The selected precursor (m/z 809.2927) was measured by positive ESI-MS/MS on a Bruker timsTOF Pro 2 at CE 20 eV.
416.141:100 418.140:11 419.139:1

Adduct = [2M+Na]+
Formula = C22H23N3O2S
